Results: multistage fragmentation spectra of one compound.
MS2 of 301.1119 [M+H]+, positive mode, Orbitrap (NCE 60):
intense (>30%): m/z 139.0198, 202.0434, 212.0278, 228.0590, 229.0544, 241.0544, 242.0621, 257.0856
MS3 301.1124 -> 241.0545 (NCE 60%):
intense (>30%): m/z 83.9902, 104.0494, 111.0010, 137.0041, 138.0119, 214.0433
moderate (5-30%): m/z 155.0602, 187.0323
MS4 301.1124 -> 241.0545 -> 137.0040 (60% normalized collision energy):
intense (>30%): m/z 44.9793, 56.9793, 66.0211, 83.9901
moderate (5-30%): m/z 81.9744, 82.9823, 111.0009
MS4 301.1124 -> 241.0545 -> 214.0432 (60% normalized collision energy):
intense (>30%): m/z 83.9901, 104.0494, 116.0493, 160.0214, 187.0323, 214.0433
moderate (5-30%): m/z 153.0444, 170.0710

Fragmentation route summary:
C15H17N4OS+ -(C3H8O)-> C12H9N4S+ -(C7H6N)-> C5H3N3S+
C15H17N4OS+ -(C3H8O)-> C12H9N4S+ -(CHN)-> C11H8N3S+
- Molecular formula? C15H16N4OS
- Structure, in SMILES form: c1(-c2ccccc2)nsc2c(N(CC)CCO)ncnc12
